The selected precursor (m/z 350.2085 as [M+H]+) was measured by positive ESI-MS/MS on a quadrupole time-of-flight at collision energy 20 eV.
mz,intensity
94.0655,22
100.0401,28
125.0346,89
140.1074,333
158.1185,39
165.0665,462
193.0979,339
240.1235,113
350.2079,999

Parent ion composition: C18H28N3O4+
Annotate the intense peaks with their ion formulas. 193.0979 C10H13N2O2+; 165.0665 C8H9N2O2+; 158.1185 C8H16NO2+; 140.1074 C8H14NO+; 125.0346 C5H5N2O2+
Fragment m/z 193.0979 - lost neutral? C8H15NO2
Provide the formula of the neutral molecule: C18H27N3O4
Present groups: carboxylic acid, amide, piperidine
Structure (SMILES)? C(CC1CCCCN1C(=O)CCc1nc(C2CCCC2)no1)C(=O)O
What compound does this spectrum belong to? 3-{1-[3-(3-cyclopentyl-1,2,4-oxadiazol-5-yl)propanoyl]piperidin-2-yl}propanoic acid
